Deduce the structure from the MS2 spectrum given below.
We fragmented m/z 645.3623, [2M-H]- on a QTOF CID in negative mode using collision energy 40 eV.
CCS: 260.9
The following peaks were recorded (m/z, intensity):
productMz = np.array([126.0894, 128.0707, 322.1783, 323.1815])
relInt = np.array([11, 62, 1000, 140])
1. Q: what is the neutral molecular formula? C16H25N3O4
2. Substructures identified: carboxylic acid; amide; pyrrolidine
3. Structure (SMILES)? C1N(C(=O)CCCc2nc(C(C)(C)C)no2)CCC1(C)C(=O)O
